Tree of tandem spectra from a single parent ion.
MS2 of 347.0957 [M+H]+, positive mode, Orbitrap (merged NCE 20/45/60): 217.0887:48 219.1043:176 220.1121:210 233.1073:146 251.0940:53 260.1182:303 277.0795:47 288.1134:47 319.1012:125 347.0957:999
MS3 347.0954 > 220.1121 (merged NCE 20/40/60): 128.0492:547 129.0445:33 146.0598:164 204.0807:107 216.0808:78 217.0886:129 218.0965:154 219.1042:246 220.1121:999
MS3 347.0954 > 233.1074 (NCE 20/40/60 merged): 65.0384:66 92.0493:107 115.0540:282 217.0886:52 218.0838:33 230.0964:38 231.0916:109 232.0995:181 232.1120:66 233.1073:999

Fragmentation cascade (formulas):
C19H15N4OS+ -(C3HN3OS)-> C16H14N+
C19H15N4OS+ -(C3H2N2OS)-> C16H13N2+
- So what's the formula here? C19H14N4OS
- Putative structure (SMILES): Cc1ccccc1-c1cc(C(=O)Nc2nncs2)c2ccccc2n1
- Name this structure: 2-(2-methylphenyl)-N-(1,3,4-thiadiazol-2-yl)quinoline-4-carboxamide
